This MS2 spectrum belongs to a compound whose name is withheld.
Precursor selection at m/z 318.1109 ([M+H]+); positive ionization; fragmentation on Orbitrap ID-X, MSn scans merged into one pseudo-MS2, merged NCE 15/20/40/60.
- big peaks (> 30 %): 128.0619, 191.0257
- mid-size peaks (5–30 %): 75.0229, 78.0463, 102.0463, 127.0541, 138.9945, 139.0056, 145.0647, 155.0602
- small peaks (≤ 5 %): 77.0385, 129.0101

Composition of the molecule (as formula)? C15H16ClN5O
SMILES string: CCCn1nnnc1NCc1ccc(-c2ccccc2Cl)o1
